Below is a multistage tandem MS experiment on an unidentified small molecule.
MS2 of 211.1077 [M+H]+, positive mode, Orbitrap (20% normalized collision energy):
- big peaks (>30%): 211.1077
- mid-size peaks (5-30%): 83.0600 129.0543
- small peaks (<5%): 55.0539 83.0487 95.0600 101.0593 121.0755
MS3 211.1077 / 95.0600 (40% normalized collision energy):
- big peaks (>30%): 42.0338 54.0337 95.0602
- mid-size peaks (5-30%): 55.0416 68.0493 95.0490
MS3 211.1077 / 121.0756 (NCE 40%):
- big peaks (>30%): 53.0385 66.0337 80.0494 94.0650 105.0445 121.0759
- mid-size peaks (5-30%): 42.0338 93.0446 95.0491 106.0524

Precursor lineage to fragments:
C10H15N2O3+, minus C5H8O3 gives C5H7N2+
C10H15N2O3+, minus C3H6O3 gives C7H9N2+
FORMULA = C10H14N2O3
SMILES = Cn1cc(C2OCCCC2C(=O)O)cn1
